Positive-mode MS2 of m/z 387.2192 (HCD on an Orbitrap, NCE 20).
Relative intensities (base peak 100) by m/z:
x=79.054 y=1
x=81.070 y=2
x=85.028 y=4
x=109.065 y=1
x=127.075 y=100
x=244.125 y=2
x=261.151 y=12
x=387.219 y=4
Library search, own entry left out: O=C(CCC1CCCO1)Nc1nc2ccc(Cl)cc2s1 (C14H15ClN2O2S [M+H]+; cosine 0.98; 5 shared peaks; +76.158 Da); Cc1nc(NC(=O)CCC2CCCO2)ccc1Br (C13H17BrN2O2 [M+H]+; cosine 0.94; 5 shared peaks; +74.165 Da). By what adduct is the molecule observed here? [M+H]+. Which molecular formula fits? C21H27FN4O2. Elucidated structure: N#Cc1cnc(N2CCC(C3(NC(=O)CCC4CCCO4)CC3)CC2)c(F)c1.
